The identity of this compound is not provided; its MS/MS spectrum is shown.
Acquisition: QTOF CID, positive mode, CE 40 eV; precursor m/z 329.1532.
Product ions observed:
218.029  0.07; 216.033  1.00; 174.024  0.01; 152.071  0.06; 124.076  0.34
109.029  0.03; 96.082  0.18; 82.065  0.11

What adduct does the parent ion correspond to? [M+H]+
Neutral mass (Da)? 328.1457
Determine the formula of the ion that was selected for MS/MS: C15H25N2O4S+
Note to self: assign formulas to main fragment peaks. 216.033 C8H10NO4S+, 124.076 C7H10NO+, 96.082 C6H10N+, 82.065 C5H8N+
What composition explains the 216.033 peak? C8H10NO4S+
How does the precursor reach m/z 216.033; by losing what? C7H15N
Which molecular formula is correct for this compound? C15H24N2O4S
Rings/DBs: 5
Which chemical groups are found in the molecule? amide; sulfonamide; furan
2D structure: Cc1oc(S(=O)(=O)N(C)C)cc1C(=O)N1CC(C)(C)C1(C)C
